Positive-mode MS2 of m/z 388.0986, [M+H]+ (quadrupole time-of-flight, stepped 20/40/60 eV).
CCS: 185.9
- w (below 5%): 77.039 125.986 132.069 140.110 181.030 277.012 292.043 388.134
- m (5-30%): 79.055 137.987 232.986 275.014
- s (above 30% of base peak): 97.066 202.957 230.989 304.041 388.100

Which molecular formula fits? C17H22ClNO5S
What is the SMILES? CCS(=O)(=O)c1ccc(Cl)c(C(=O)N2CCOC3(CCCOC3)C2)c1
